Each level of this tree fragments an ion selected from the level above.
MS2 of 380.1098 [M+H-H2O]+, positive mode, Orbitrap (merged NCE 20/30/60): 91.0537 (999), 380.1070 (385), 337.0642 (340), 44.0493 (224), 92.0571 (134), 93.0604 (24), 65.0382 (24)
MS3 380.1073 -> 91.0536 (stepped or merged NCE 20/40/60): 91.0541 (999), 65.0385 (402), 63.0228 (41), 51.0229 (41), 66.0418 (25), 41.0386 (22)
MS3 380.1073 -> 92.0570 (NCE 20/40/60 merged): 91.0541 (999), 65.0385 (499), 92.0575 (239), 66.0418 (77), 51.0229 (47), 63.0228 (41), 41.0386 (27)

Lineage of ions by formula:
C17H22N3O3S2+ -(C10H15N3O3S2)-> C7H7+
Formula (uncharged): C17H23N3O4S2. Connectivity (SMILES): CCS(=O)(=O)c1nnc(NC(=O)C(C)Oc2cc(C)ccc2C(C)C)s1.
